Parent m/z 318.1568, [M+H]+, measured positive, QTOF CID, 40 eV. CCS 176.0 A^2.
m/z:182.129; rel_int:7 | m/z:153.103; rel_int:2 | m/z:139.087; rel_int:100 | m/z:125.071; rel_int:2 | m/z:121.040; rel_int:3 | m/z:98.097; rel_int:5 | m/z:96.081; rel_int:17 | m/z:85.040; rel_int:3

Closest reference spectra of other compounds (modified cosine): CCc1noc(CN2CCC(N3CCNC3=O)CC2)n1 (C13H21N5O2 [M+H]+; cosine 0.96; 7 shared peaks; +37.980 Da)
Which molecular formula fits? C15H19N5O3
Give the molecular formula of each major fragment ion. 182.129 C9H16N3O+, 139.087 C7H11N2O+, 121.040 C6H5N2O+, 98.097 C6H12N+, 96.081 C6H10N+
SMILES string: O=C1NCCN1C1CCN(Cc2nc(-c3ccoc3)no2)CC1
